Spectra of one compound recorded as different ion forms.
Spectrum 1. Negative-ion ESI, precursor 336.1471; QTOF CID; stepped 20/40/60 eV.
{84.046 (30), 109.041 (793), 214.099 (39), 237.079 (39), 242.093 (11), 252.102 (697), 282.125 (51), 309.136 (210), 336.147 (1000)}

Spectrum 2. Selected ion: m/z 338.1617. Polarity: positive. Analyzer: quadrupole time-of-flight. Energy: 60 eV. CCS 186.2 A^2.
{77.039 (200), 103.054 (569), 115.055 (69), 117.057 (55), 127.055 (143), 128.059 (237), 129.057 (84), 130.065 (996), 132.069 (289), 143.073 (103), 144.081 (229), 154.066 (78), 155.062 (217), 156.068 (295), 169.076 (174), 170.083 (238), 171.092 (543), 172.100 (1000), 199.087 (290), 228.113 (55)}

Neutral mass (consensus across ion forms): 337.1544 from 336.1471 as [M-H]-, 337.1544 from 338.1617 as [M+H]+
{"formula": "C18H19N5O2", "fragments": "from the [M-H]- precursor, 309.136 C17H17N4O2-, 214.099 C12H12N3O-, 109.041 C5H5N2O-", "smiles": "Cc1cc(C)n(-c2ccc(C(=O)NCc3nnc(C4CC4)o3)cc2)n1"}
